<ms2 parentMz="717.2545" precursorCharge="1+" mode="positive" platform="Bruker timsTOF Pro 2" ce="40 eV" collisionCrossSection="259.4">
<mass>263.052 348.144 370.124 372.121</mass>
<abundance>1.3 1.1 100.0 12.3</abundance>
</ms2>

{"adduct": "[2M+Na]+", "formula": "C14H25N3O3S2", "smiles": "O=C(C1CCCN1S(=O)(=O)N1CCCCC1)N1CCSCC1"}
